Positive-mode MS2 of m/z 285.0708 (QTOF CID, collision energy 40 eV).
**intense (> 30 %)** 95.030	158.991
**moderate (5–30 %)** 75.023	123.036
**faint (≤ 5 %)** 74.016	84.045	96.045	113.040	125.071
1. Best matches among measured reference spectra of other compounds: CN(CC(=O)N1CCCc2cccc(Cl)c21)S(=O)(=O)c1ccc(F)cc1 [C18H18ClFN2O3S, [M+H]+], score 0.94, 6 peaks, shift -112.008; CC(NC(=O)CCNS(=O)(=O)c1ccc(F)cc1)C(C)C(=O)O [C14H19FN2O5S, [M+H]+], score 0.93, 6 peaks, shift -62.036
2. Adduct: [M+H]+
3. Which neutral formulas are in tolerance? C14H17ClO2S (-0.9 ppm), C12H13FN2O3S (+1.5 ppm), C10H10F2N6S (-7.2 ppm); 47 CHNOPSFCl formulas within 10 ppm
4. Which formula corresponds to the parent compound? C12H13FN2O3S
5. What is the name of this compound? 4-fluoro-N-methyl-N-[(3-methyl-1,2-oxazol-5-yl)methyl]benzene-1-sulfonamide
6. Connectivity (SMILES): Cc1cc(CN(C)S(=O)(=O)c2ccc(F)cc2)on1
